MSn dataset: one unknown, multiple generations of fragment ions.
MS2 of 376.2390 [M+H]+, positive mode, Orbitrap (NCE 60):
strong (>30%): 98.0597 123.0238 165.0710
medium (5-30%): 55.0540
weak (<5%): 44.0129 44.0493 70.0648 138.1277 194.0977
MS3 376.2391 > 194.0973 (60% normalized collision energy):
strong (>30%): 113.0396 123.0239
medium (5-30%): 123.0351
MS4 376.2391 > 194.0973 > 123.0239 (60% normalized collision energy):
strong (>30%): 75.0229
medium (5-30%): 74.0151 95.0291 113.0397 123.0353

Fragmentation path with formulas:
C21H31FN3O2+ -(C10H18N2O)-> C11H13FNO+ -(C4H9N)-> C7H4FO+
Q: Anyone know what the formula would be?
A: C21H30FN3O2
Q: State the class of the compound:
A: Organooxygen compounds / Carbonyl compounds
Q: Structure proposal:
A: C(N)(=O)C1(N2CCCCC2)CCN(CCCC(=O)c2ccc(F)cc2)CC1
Q: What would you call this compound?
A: Pipamperone
